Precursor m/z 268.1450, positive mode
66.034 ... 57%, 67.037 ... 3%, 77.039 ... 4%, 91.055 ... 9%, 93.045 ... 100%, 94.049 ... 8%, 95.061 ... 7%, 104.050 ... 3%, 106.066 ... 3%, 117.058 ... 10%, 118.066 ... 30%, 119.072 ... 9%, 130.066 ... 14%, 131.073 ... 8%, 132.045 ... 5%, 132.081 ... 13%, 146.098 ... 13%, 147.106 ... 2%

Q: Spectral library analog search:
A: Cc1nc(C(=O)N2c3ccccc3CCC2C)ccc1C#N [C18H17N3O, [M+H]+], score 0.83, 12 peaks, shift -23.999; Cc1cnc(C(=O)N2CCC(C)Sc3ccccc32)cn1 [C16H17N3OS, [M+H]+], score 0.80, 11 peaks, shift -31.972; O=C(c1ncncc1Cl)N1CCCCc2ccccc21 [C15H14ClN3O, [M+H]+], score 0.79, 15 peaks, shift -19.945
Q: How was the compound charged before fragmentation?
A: [M+H]+
Q: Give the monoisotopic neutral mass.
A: 267.1372
Q: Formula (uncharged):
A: C16H17N3O
Q: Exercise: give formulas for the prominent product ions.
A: 146.098 C10H12N+, 132.081 C9H10N+, 130.066 C9H8N+, 118.066 C8H8N+, 117.058 C8H7N+, 93.045 C5H5N2+, 91.055 C7H7+, 66.034 C4H4N+
Q: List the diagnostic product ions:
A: 91.055 = benzyl/tropylium; 77.039 = phenyl
Q: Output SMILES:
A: Cc1cnc(C(=O)N2CCCCc3ccccc32)cn1
Q: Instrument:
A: Bruker timsTOF Pro 2
Q: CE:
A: 60 eV
Q: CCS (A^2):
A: 158.3
